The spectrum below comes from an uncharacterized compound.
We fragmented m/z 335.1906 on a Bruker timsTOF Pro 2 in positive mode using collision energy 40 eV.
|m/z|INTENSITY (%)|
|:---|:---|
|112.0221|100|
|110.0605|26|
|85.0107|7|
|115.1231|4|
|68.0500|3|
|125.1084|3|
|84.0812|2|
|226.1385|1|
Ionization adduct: [M+H]+
Best-matching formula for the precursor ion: C17H27N4OS+
What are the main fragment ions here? 115.1231 C6H15N2+; 112.0221 C5H6NS+; 110.0605 C6H8NO+
Assignment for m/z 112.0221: C5H6NS+
Chemical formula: C17H26N4OS
Best-matching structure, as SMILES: Cc1ncsc1CN(C)CC1CCN(Cc2c(C)noc2C)C1
